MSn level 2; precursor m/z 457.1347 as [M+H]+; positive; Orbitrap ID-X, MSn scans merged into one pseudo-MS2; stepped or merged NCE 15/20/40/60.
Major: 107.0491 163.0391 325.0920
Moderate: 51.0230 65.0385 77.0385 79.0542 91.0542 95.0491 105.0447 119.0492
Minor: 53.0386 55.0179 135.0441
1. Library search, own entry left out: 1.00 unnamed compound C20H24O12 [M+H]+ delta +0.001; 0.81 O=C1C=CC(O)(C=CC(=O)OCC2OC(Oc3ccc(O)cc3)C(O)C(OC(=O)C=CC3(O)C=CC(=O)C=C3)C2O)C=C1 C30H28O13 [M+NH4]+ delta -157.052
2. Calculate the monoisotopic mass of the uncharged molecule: 456.1268
3. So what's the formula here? C20H24O12
4. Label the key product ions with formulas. 325.0920 C15H17O8+; 163.0391 C9H7O3+; 119.0492 C8H7O+; 77.0385 C6H5+; 51.0230 C4H3+
5. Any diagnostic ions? 77.0385 = phenyl
6. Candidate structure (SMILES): O1CC(O)(CO)C(O)C1OCC1OC(Oc2ccc3ccc(=O)oc3c2)C(O)C(O)C1O
7. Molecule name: apiosylskimmin
8. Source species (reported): Phlojodicarpus villosus, Angelica pubescens, Angelica decursiva
